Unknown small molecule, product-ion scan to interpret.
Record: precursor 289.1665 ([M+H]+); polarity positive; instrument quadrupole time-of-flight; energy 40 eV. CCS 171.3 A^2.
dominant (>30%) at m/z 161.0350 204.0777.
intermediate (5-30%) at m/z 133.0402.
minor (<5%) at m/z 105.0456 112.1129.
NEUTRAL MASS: 288.1586
PRECURSOR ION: C15H21N4O2+
FRAGMENTS: 204.0777 C10H10N3O2+, 161.0350 C8H5N2O2+, 133.0402 C7H5N2O+, 112.1129 C7H14N+
NEUTRAL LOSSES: C5H11N (piperidine) to 204.0777
FORMULA: C15H20N4O2
RDBE: 8
GROUPS: amide, tertiary amine, aniline nitrogen, benzene ring, piperidine
SMILES: Nc1nc2cc(C(=O)NCCN3CCCCC3)ccc2o1
